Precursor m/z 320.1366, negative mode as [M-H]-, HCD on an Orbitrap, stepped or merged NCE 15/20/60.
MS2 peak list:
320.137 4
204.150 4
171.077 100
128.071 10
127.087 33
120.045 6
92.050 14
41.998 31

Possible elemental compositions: C14H19N5O4 (+0.5 ppm), C14H25ClFN3S (-0.9 ppm), C11H23ClF3N3O2 (+2.5 ppm), C9H20ClN9O2 (+3.2 ppm), C9H19F4N5O3 (+4.6 ppm); 17 CHNOPSFCl formulas within 5 ppm
Proposed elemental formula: C14H19N5O4
State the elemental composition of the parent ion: C14H18N5O4-
Main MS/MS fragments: 171.077 C7H11N2O3-, 127.087 C6H11N2O-, 41.998 CNO-
Which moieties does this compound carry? carboxylic acid, primary amine, carbamate, benzene ring
Putative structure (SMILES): [N-]=[N+]=Nc1ccccc1COC(=O)NCCCCC(N)C(=O)O
